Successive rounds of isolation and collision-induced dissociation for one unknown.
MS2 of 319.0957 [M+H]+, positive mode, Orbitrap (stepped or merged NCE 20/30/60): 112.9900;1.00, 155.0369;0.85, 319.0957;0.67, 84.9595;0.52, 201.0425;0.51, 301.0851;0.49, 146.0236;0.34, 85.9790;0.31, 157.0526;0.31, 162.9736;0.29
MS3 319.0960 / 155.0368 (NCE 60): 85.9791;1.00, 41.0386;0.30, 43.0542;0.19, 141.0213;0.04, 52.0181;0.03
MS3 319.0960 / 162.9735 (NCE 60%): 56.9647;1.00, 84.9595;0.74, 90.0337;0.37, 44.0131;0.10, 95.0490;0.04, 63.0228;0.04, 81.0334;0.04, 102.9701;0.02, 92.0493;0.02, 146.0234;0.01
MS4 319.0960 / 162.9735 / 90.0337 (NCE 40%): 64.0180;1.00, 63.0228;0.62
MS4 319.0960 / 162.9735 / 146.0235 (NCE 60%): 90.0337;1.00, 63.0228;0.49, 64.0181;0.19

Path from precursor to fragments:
C15H16ClN4O2+, minus C8H8N2O2 gives C7H8ClN2+
formula	C15H15ClN4O2
name	N-(4-carbamoylphenyl)-5-chloro-2-(propan-2-yl)pyrimidine-4-carboxamide
smiles	O=C(N)c1ccc(NC(=O)c2nc(C(C)C)ncc2Cl)cc1
